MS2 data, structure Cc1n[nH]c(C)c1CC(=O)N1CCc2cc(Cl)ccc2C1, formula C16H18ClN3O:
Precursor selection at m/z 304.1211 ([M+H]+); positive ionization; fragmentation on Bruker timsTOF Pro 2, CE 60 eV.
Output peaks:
{176.0258, 0.02}; {139.0317, 0.03}; {137.0718, 0.02}; {130.0658, 0.02}; {117.0582, 0.03}; {116.0623, 0.06}; {115.0545, 0.06}; {109.0764, 1.00}; {103.0547, 0.03}; {95.0609, 0.03}; {82.0655, 0.03}; {69.0571, 0.03}; {68.0496, 0.19}
CCS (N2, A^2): 180.5
